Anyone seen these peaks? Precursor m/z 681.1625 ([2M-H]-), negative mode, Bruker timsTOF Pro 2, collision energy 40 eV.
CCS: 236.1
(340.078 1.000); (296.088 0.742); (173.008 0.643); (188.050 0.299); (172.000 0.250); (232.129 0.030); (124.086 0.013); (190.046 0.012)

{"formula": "C14H16FN3O4S", "precursor_ion": "C28H31F2N6O8S2-", "rdbe": "8", "groups": "carboxylic acid, sulfonamide, benzene ring, pyrazole, aryl fluoride", "smiles": "O=C(O)c1cc(S(=O)(=O)N(CC)c2cnn(C)c2)cc(F)c1C"}
